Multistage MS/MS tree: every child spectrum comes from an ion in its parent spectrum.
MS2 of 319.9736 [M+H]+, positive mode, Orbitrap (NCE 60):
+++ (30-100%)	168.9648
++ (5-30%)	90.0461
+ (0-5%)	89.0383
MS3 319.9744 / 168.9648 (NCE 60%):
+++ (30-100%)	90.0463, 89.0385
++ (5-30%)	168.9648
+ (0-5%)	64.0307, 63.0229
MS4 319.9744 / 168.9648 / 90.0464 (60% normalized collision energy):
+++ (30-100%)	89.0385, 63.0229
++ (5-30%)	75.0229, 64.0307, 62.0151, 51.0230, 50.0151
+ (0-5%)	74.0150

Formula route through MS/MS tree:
C14H11BrNOS+, minus C7H5NOS gives C7H6Br+, minus Br gives C7H6+
formula	C14H10BrNOS
smiles	Brc1ccc(CSc2nc3ccccc3o2)cc1
